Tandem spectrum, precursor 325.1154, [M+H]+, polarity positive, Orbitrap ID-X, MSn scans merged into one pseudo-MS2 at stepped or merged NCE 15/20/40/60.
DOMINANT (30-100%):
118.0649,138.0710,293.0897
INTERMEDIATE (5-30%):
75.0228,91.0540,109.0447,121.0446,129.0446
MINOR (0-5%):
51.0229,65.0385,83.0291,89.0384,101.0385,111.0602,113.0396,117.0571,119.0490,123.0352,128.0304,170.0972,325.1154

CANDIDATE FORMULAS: C14H20N4OS2 (+0.8 ppm), C16H15F3N2O2 (-1.4 ppm), C7H17F4N6O2P (-1.7 ppm); 34 CHNOPSFCl formulas within 5 ppm
FORMULA: C16H15F3N2O2
DIAGNOSTIC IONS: 109.0447 = fluorobenzyl, 91.0540 = benzyl/tropylium
SMILES: COC(CNC(=O)Nc1c(F)cccc1F)c1cccc(F)c1
